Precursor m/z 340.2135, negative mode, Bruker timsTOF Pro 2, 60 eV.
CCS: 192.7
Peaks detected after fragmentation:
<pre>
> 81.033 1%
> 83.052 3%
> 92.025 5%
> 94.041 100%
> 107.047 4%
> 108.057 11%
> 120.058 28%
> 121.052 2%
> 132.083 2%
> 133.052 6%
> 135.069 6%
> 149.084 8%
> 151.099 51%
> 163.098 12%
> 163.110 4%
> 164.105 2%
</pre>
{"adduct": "[M-H]-", "formula": "C19H27N5O", "smiles": "CC(C)N(Cc1ccccc1)C(=O)CN1CCC(c2nnc[nH]2)CC1"}
